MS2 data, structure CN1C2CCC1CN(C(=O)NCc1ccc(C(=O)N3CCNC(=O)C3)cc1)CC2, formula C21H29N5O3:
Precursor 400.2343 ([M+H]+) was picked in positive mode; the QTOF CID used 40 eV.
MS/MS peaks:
M/Z: 98.0972 99.0558 111.0559 113.0716 125.0716 139.1234 141.1390 152.0949 167.1184 217.0979
relative abundance: 0.03 0.03 0.07 0.03 0.04 0.03 0.13 0.02 1.00 0.02
ion: [C6H12N+] [C4H7N2O+] [C5H7N2O+] [C5H9N2O+] - [C8H15N2+] [C8H17N2+] - [C9H15N2O+] [C12H13N2O2+]
